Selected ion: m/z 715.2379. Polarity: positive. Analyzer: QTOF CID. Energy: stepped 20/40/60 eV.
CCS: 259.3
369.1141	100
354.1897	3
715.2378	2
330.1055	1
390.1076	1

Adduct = [2M+Na]+
Formula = C17H16F2N4O2
Precursor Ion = C34H32F4N8NaO4+
